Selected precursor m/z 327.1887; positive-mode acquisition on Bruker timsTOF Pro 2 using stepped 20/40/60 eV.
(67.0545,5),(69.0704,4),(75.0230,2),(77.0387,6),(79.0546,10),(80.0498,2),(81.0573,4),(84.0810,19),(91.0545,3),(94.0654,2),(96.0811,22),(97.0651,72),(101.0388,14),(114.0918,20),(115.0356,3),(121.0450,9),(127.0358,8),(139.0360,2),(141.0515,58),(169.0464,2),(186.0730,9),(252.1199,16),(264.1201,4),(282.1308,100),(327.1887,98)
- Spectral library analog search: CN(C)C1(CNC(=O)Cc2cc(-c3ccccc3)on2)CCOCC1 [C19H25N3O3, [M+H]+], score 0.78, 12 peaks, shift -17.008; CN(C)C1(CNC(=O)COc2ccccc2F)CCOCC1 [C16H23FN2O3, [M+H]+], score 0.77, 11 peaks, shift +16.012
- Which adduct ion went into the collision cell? [M+H]+
- Formula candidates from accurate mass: C17H24F2N2O2 (+2.6 ppm), C12H25ClF2N6 (+5.2 ppm), C13H31N2O3PS (+6.5 ppm); 30 CHNOPSFCl formulas within 10 ppm
- Elemental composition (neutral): C17H24F2N2O2
- Peak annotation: 282.1308 C15H18F2NO2+, 141.0515 C8H7F2+, 97.0651 C6H9O+
- Neutral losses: C2H7N (dimethylamine or ethylamine) to 282.1308
- Which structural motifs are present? amide, tertiary amine, benzene ring, aryl fluoride
- Which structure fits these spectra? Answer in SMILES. CN(C)C1(CNC(=O)CCc2cccc(F)c2F)CCOCC1
